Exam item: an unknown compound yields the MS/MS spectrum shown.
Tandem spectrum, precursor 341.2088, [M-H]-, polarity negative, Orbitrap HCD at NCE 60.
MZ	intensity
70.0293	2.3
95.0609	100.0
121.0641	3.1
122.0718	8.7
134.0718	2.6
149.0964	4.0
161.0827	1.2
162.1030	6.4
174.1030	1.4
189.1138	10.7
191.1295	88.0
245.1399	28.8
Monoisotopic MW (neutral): 342.2168. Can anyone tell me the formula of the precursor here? C18H25N6O-. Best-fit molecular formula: C18H26N6O. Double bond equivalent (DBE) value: 9. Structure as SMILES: Cc1cc(C)n(CCC(=O)N2CCCC(c3n[nH]c(C4CC4)n3)C2)n1. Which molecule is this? 1-[3-(5-CYCLOPROPYL-4H-1,2,4-TRIAZOL-3-YL)PIPERIDIN-1-YL]-3-(3,5-DIMETHYL-1H-PYRAZOL-1-YL)PROPAN-1-ONE.
